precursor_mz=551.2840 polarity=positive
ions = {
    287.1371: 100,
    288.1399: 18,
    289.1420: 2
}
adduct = [2M+Na]+
neutral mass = 264.1474
formula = C14H20N2O3
fragments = 287.1371 C14H20N2NaO3+
instrument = Bruker timsTOF Pro 2
collision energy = 20 eV
ccs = 238.5
